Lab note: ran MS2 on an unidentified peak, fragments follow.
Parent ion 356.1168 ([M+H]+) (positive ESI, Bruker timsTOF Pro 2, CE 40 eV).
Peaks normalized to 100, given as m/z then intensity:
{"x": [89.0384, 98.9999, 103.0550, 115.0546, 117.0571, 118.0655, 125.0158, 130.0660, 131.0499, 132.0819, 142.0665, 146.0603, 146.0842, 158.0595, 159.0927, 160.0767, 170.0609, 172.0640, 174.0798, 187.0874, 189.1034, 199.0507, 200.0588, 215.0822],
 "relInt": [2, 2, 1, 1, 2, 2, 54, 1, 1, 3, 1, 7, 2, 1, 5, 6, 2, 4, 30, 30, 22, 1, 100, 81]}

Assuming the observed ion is [M+H]+, M is 356.1168 - 1.0073 = 355.1095 Da.
A 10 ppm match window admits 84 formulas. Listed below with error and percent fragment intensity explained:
C12H18ClN9S +0.2 ppm, 100%
C19H18ClN3O2 +2.2 ppm, 100%
C14H19Cl2N7 +4.6 ppm, 100%
C19H18ClN3O2 and C14H19Cl2N7 explain the fragments about equally well. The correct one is C19H18ClN3O2 (+2.2 ppm, RDBE 12).
Going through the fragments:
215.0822 C12H11N2O2+, loss of C7H8ClN
187.0874 C11H11N2O+, loss of C8H8ClNO
125.0158 C7H6Cl+, loss of C12H13N3O2; chlorobenzyl
Possible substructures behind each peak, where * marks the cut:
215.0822 *C(=O)c1cn(C)nc1-c1ccccc1OC
187.0874 *c1cn(C)nc1-c1ccccc1OC
125.0158 *Cc1ccc(Cl)cc1
It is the C19H18ClN3O2 compound drawn as N(Cc1ccc(Cl)cc1)C(=O)c1cn(C)nc1-c1ccccc1OC.
